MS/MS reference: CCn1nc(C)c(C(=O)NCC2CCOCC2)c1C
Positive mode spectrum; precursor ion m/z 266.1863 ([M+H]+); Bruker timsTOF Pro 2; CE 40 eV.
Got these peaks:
266.1867:7 151.0873:67 125.1081:100 124.0996:2 123.0559:79 122.0482:12 109.0763:3 97.0768:73 95.0611:6 81.0708:2
